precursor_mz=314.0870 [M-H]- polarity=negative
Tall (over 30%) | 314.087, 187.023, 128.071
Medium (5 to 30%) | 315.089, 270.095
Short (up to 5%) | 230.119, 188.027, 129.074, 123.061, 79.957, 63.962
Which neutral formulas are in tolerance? C14H18FNO4S (+0.7 ppm), C11H16F3NO6 (+4.1 ppm), C14H21NO3S2 (-6.4 ppm), C11H20Cl2FN3O2 (+8.3 ppm); 45 CHNOPSFCl formulas within 10 ppm
So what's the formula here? C14H18FNO4S
What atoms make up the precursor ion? C14H17FNO4S-
Q: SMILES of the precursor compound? Cc1ccc(CS(=O)(=O)N2CCCCC2C(=O)O)c(F)c1
Which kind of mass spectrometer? Bruker timsTOF Pro 2
CE: 20 eV
Collision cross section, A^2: 243.9
